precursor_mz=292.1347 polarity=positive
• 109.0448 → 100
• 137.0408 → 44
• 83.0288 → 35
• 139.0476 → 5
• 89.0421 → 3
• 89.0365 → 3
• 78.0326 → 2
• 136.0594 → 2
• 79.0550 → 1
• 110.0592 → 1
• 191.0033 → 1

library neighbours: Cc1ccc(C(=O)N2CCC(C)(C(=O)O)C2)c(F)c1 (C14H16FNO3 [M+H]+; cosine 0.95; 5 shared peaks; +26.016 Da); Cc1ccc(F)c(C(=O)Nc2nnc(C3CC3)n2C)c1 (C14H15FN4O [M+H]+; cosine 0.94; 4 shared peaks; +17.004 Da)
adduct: [M+H-H2O]+
neutral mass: 309.1376
candidate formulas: C16H20FNO4 (+1.1 ppm), C16H23NO3S (-6.1 ppm), C13H20N5O2P (+8.2 ppm), C12H16FN7O2 (+9.8 ppm); 31 CHNOPSFCl formulas within 10 ppm
formula: C16H20FNO4
fragments: 137.0408 C8H6FO+, 109.0448 C7H6F+
diagnostic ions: 109.0448 = fluorobenzyl
name: 3-[1-(2-fluoro-5-methylphenyl)-N-(oxan-4-yl)formamido]propanoic acid
smiles: Cc1ccc(F)c(C(=O)N(CCC(=O)O)C2CCOCC2)c1
instrument: Bruker timsTOF Pro 2
collision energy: 60 eV
ccs: 163.1
